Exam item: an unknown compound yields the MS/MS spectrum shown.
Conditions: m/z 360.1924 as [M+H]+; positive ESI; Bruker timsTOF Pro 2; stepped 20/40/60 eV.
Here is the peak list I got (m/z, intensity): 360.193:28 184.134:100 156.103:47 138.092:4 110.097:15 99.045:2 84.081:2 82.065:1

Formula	C19H25N3O4
Smiles	CCOC(=O)C1CCCN(C(C)C(=O)N2CC(=O)Nc3ccccc32)C1
